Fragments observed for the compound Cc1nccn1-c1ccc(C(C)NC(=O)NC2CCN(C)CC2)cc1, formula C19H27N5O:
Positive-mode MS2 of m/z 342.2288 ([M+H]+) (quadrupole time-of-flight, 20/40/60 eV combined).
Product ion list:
98.097;17% [C6H12N+]
115.124;11% [C6H15N2+]
117.070;4%
118.066;6% [C8H8N+]
141.103;6% [C7H13N2O+]
144.081;10%
158.085;31% [C10H10N2+]
184.088;8% [C11H10N3+]
185.106;46% [C12H13N2+]
202.134;10% [C12H16N3+]
228.114;100% [C13H14N3O+]
342.229;87% [C19H28N5O+]
